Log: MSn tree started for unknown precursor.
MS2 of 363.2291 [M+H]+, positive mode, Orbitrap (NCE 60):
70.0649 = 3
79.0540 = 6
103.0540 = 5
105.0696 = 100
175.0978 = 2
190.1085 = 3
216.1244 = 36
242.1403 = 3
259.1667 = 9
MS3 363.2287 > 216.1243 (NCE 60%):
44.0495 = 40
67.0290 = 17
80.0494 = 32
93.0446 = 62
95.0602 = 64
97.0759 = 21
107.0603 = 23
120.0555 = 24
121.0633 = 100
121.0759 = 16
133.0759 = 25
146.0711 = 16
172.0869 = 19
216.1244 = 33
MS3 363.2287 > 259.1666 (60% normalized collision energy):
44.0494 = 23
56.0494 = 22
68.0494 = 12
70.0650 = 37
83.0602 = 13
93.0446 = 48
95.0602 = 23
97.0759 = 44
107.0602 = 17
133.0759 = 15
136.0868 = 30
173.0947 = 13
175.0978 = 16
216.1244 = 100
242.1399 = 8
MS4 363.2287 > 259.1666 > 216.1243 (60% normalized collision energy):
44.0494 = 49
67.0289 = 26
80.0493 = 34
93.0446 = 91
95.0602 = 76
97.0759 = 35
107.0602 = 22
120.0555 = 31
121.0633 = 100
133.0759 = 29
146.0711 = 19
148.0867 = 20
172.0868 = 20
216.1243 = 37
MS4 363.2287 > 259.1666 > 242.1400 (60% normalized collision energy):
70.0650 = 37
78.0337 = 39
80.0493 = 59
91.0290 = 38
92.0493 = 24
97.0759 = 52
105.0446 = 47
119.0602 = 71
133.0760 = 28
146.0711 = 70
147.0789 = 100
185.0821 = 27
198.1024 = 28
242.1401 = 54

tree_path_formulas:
C21H27N6+ -(C10H13N)-> C11H14N5+
C21H27N6+ -(C8H8)-> C13H19N6+ -(C2H5N)-> C11H14N5+
C21H27N6+ -(C8H8)-> C13H19N6+ -(H3N)-> C13H16N5+
- Which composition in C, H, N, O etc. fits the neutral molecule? C21H26N6
- What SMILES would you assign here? C1CN(c2cc(-n3nc(C)cc3C)ncn2)CCN1C(C)c1ccccc1
